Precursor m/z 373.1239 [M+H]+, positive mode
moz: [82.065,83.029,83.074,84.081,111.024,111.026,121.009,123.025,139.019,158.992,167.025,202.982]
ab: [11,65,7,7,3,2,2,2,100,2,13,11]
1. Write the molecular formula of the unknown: C16H21FN2O5S
2. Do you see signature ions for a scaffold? 84.081 = tetrahydropyridinium (piperidine type)
3. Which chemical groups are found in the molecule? carboxylic acid, amide, sulfonamide, benzene ring, piperidine, aryl fluoride
4. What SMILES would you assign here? CC(C)C(=O)NC1CCCN(S(=O)(=O)c2cc(F)cc(C(=O)O)c2)C1
5. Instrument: Bruker timsTOF Pro 2
6. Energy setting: 60 eV
7. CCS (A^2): 186.3
